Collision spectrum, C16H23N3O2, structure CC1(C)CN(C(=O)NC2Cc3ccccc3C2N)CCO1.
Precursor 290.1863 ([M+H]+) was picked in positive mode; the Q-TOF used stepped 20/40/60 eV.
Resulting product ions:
> 30 % at m/z 273.160 142.087.
5–30 % at m/z 132.081 116.107 73.065 70.029.
≤ 5 % at m/z 290.187 88.040.
